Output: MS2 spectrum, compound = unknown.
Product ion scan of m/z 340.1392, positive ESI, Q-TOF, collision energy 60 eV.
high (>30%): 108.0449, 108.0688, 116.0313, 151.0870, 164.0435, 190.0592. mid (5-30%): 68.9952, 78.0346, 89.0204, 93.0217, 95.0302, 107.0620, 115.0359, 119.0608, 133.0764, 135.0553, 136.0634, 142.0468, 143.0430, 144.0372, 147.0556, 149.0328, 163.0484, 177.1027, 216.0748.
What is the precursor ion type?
[M+H]+
Precursor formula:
C15H17F3N5O+
What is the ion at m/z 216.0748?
C9H9F3N3+
MolecularFormula:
C15H16F3N5O
Which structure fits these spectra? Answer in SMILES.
COc1ccnc(N2CCN(c3ccc(C(F)(F)F)nn3)CC2)c1
